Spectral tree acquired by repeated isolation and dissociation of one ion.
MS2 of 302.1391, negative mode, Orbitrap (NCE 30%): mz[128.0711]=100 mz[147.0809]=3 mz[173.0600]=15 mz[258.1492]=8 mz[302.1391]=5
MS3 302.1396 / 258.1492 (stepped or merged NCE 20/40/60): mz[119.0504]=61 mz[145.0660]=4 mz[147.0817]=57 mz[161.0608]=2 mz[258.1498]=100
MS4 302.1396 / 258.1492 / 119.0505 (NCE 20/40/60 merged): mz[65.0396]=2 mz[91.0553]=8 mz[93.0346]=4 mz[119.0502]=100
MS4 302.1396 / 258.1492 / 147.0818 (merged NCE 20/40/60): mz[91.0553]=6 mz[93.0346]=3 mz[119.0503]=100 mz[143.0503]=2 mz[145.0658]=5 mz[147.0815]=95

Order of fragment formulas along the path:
C17H20NO4-, minus CO2 gives C16H20NO2-, minus C8H13NO gives C8H7O-
C17H20NO4-, minus CO2 gives C16H20NO2-, minus C6H9NO gives C10H11O-
1. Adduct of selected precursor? [M-H]-
2. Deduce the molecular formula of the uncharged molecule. C17H21NO4
3. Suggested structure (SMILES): O=C(O)C1CCCN(C(=O)C2CCCc3c(O)cccc32)C1
